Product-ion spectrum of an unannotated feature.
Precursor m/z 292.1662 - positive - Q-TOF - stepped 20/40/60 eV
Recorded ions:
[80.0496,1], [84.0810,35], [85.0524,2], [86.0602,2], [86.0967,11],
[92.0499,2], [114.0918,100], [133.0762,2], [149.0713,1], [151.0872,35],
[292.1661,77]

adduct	[M+H]+
neutral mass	291.1583
precursor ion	C15H22N3O3+
fragments	151.0872 C8H11N2O+; 114.0918 C6H12NO+; 86.0967 C5H12N+; 84.0810 C5H10N+
formula	C15H21N3O3
rdbe	7
groups	amide; tertiary amine; pyridine; morpholine
name	4-ethyl-2-{6-methyl-1H,2H,3H-pyrido[2,3-b][1,4]oxazine-1-carbonyl}morpholine
smiles	CCN1CCOC(C(=O)N2CCOc3nc(C)ccc32)C1
